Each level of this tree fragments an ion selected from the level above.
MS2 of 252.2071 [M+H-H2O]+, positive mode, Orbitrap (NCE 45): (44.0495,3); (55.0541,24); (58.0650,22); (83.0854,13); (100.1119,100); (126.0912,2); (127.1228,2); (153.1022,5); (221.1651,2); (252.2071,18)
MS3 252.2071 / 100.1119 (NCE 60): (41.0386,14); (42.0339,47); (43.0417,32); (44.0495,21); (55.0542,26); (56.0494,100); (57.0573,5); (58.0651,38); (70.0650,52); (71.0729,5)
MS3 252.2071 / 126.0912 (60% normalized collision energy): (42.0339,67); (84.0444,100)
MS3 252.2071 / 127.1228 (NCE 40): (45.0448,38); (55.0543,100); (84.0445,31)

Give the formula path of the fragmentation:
C14H26N3O+, minus C8H12N2O gives C6H14N+
C14H26N3O+, minus C7H14N2 gives C7H12NO+
C14H26N3O+, minus C7H11NO gives C7H15N2+
{"formula": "C14H27N3O2", "smiles": "CCC(N)(CC)CNC(=O)C12CNCC1CCOC2"}
